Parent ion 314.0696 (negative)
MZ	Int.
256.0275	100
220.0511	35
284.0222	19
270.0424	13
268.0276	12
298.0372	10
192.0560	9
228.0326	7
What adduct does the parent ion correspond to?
[M-H]-
Formulas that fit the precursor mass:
C11H15Cl2N7 (+0.9 ppm), C12H12F3N5S (+1.0 ppm), C14H18FNO2S2 (+1.8 ppm), C16H14ClN3O2 (-1.8 ppm), C8H16Cl2FN7O (-2.7 ppm); 26 CHNOPSFCl formulas within 5 ppm
Which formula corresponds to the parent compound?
C16H14ClN3O2
Give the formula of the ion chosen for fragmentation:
C16H13ClN3O2-
RDBE:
11
What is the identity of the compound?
Tyrphostin
Translate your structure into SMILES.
COc1cc2ncnc(Nc3cccc(Cl)c3)c2cc1OC
Instrument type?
Orbitrap ID-X
Collision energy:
NCE 60
